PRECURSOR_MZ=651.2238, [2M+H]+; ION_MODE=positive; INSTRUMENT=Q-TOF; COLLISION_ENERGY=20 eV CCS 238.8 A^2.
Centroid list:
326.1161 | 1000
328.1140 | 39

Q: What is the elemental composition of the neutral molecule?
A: C16H20ClNO4
Q: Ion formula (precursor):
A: C32H41Cl2N2O8+
Q: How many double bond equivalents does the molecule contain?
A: 7
Q: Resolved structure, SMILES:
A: COc1cc(C(=O)N2CCCCC2CCC(=O)O)ccc1Cl
